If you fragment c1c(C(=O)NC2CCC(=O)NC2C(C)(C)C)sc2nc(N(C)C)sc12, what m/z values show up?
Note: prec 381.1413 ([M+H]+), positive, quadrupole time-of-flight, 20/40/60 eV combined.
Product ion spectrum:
strong (>30%): 211.000 [C8H7N2OS2+]
medium (5-30%): 88.022 183.005 [C7H7N2S2+] 212.995
weak (<5%): 139.033
